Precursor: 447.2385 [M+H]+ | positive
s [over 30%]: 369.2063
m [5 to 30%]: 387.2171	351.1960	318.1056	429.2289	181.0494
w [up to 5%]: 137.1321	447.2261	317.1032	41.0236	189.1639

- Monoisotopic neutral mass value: 446.2305
- Anyone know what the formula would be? C25H34O7
- Neutral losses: C2H4O2 (acetic acid) to 387.2171
- Which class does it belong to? Organoheterocyclic compounds > Benzofurans
- SMILES: CC(=O)OC1C(O)CC2(C)C(CCC(C)C23Cc2c(O)cc(CO)c(C=O)c2O3)C1(C)C
- In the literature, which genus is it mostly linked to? Stachybotrys
- Instrument: Orbitrap ID-X
- Collision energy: NCE 15
